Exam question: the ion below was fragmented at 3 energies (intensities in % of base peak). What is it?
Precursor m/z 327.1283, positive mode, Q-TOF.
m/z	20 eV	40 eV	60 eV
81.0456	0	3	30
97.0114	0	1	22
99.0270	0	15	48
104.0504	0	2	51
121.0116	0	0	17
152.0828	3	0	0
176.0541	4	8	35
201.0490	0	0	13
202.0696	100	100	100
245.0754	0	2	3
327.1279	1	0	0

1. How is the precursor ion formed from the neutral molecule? [M+H]+
2. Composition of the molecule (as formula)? C17H18N4OS
3. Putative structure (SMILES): Cc1nc(-c2ccccc2)sc1C(C)NC(=O)Cn1cccn1
4. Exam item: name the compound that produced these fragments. N-[1-(4-methyl-2-phenyl-1,3-thiazol-5-yl)ethyl]-2-(1H-pyrazol-1-yl)acetamide
